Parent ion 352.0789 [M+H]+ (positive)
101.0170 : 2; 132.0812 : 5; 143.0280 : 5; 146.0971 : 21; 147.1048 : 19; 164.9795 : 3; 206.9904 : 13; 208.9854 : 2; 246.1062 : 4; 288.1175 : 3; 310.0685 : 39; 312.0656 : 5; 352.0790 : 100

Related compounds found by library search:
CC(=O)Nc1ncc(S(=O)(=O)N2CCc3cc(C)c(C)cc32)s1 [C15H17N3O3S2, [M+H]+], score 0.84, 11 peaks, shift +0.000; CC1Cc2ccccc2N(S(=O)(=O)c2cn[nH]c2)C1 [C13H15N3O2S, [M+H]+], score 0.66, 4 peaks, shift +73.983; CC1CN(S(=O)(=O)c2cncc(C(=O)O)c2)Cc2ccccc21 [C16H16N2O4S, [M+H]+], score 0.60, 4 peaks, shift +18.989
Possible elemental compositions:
C15H17N3O3S2 (+1.4 ppm), C16H10FN7S (+3.9 ppm), C10H17F3NO7P (+6.1 ppm); 108 CHNOPSFCl formulas within 10 ppm
Which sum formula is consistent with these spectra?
C15H17N3O3S2
What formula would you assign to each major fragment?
310.0685 C13H16N3O2S2+; 147.1048 C10H13N+; 146.0971 C10H12N+
Characteristic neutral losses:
C2H2O (ketene) to 310.0685
Enter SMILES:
CC(=O)Nc1ncc(S(=O)(=O)N2c3ccccc3CC2(C)C)s1
MS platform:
Bruker timsTOF Pro 2
CE:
20 eV
Collision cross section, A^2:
179.8
